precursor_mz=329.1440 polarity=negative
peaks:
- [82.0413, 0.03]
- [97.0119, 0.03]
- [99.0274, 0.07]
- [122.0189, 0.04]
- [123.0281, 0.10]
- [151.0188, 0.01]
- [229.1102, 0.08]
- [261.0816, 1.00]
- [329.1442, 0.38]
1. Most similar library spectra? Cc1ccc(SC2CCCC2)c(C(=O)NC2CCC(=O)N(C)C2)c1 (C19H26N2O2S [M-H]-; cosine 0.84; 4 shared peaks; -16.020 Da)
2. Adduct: [M-H]-
3. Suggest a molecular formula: C17H22N4OS
4. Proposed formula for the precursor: C17H21N4OS-
5. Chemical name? 2-(cyclopentylsulfanyl)-5-methyl-N-[(1-methyl-1H-1,2,4-triazol-5-yl)methyl]benzamide
6. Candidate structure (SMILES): Cc1ccc(SC2CCCC2)c(C(=O)NCc2ncnn2C)c1
7. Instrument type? Bruker timsTOF Pro 2
8. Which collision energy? 20/40/60 eV combined
9. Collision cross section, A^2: 181.4
